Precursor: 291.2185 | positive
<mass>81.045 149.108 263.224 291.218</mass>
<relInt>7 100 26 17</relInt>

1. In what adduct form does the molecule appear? [M+H]+
2. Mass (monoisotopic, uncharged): 290.2107
3. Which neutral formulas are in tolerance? C16H26N4O (+1.9 ppm), C13H27FN4O2 (-2.0 ppm), C14H31N2O2P (-3.8 ppm), C15H31ClN2O (-4.4 ppm), C15H30O5 (+6.5 ppm); 8 CHNOPSFCl formulas within 10 ppm
4. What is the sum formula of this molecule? C16H26N4O
5. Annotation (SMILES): CC(C)C1C(=O)NCCN1Cc1ccn(C2CCCC2)n1
6. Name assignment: 4-[(1-cyclopentyl-1H-pyrazol-3-yl)methyl]-3-(propan-2-yl)piperazin-2-one
7. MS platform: Bruker timsTOF Pro 2
8. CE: 20 eV
9. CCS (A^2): 171.4
